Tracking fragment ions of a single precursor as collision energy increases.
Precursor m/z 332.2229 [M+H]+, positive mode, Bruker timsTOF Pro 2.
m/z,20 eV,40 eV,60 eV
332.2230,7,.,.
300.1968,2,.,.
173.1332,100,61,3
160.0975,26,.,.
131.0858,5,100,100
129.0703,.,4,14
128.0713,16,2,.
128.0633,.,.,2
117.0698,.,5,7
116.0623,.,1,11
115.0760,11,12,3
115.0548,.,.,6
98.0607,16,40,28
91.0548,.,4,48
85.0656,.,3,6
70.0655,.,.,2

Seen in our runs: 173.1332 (C13H17+) tops the low-energy scan, 131.0858 (C10H11+) tops the high-energy scan.
- Which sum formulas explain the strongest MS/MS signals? 173.1332 C13H17+; 160.0975 C7H14NO3+; 131.0858 C10H11+; 129.0703 C10H9+; 128.0713 C6H10NO2+; 116.0623 C9H8+; 115.0760 C6H11O2+; 98.0607 C5H8NO+
- What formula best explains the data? C20H29NO3
- Please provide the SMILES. COC1(C(=O)NC2CCCc3ccc(C(C)C)cc32)CCOCC1
- Identity: 4-methoxy-N-[(1R)-7-(propan-2-yl)-1,2,3,4-tetrahydronaphthalen-1-yl]oxane-4-carboxamide
